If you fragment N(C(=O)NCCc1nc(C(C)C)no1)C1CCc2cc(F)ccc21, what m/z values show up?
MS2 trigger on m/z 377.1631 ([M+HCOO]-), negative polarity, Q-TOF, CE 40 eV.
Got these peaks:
- small: 96.027 194.083 193.081 205.087 193.077
- medium: 125.071 [C6H9N2O-] 133.044 [C9H6F-] 205.076 163.048
- large: 148.056 [C9H7FN-]
